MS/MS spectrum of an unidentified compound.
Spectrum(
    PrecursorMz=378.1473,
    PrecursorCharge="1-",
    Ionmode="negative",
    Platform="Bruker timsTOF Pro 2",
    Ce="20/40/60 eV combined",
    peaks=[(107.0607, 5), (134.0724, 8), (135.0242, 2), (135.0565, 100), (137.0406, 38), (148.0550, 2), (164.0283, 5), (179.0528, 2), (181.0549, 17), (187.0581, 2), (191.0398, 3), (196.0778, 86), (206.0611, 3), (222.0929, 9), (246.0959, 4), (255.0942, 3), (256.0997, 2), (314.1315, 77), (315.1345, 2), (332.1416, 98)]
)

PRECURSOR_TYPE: [M+HCOO]-. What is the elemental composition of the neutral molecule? C17H20FN3O3. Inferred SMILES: COc1ccc(CCC(=O)NC2CC(O)C2n2cccn2)cc1F.
